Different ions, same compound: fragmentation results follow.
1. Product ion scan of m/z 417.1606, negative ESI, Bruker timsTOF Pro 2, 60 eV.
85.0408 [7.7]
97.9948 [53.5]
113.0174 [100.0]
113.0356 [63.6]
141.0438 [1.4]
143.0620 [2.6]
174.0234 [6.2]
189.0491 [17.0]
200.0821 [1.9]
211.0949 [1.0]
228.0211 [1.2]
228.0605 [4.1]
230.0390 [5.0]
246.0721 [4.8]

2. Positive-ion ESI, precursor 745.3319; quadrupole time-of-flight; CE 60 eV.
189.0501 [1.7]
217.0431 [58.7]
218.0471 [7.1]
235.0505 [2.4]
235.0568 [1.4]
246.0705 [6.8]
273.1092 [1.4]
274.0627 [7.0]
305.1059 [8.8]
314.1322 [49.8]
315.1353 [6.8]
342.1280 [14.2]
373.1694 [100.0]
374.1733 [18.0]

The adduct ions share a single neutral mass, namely 372.1624 from 417.1606 as [M+HCOO]-; 372.1623 from 745.3319 as [2M+H]+.
Which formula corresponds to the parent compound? C19H24N4O2S
Annotated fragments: from the [M+HCOO]- precursor, 189.0491 C10H9N2S-; 113.0356 C4H5N2O2-; 113.0174 C4H5N2S-; 97.9948 C3H2N2S-; 85.0408 C3H5N2O-
Can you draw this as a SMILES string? n1ccn(-c2cccc(C(=O)N(CCC(=C)C)CC(=O)NC)c2)c1SC
